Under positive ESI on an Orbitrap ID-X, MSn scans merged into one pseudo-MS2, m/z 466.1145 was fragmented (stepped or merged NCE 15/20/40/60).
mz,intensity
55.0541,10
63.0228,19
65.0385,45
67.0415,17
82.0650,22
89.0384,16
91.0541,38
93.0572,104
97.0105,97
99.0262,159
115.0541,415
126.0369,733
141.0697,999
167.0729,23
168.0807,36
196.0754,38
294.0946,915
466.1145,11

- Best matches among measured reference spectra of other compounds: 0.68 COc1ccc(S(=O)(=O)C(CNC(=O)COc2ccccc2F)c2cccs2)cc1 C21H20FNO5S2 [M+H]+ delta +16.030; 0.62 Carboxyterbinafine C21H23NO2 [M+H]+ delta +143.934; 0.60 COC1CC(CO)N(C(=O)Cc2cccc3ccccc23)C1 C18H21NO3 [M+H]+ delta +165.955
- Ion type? [M+H]+
- Assigned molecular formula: C25H23NO4S2
- Annotated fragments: 294.0946 C18H16NOS+; 141.0697 C11H9+; 126.0369 C6H8NS+
- To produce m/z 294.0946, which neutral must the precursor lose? C7H8O3S
- Diagnostic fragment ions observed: 91.0541 = benzyl/tropylium
- Annotated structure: COc1ccc(S(=O)(=O)C(CNC(=O)Cc2cccc3ccccc23)c2cccs2)cc1
